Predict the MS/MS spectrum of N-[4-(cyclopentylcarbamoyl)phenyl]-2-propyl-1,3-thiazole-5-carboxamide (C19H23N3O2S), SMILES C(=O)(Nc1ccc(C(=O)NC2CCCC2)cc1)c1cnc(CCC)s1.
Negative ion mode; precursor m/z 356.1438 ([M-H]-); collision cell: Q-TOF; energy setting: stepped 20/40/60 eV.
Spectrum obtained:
- +++ [>30%]: 118.0300 229.0984 356.1439
- ++ [5-30%]: 126.0384
CCS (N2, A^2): 203.4
